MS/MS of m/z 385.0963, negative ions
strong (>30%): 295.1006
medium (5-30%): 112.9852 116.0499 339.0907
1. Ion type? [M+HCOO]-
2. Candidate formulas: C19H17ClN2O2 (+0.7 ppm), C14H22F2O3S2 (+0.7 ppm), C7H20ClF2N6O3P (-3.0 ppm), C9H17FN6O5S (+4.6 ppm); 44 CHNOPSFCl formulas within 5 ppm
3. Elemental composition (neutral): C19H17ClN2O2
4. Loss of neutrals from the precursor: CH2O2 (formic acid from the adduct) to 339.0907
5. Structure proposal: CCCN1C(=O)C(O)(c2c[nH]c3ccccc23)c2cc(Cl)ccc21
6. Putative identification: 5-chloro-1-propyl-3-hydroxy-1,3-dihydro-3,3'-(1'H,2H)-bisindol-2-one
7. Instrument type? Orbitrap ID-X
8. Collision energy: 20% (normalized)
